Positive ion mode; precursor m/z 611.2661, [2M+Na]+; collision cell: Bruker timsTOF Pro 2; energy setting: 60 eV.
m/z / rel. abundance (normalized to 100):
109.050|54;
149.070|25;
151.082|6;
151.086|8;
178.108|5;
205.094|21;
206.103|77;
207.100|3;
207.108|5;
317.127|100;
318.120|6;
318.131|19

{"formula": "C15H19FN2O3", "smiles": "CC(Oc1cccc(F)c1)C(=O)NCC(=O)N1CCCC1"}
